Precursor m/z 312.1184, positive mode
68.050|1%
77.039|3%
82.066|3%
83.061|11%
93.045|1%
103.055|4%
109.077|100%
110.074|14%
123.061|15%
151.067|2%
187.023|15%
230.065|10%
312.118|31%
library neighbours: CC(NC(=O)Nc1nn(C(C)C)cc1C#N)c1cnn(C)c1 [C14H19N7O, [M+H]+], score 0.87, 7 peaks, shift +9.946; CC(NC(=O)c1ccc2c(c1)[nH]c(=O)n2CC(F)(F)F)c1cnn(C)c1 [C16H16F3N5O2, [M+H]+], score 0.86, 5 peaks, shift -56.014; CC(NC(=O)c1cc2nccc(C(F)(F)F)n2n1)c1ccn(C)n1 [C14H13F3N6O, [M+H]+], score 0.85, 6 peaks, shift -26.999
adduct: [M+H]+
formula: C14H18FN3O2S
fragments: 230.065 C10H13FNO2S+, 187.023 C8H8FO2S+, 123.061 C8H8F+, 109.077 C6H9N2+, 83.061 C4H7N2+
groups: sulfonamide, benzene ring, pyrazole, aryl fluoride
smiles: Cc1cc(S(=O)(=O)NC(C)c2cnn(C)c2)cc(C)c1F
instrument: Bruker timsTOF Pro 2
collision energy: stepped 20/40/60 eV
ccs: 178.7
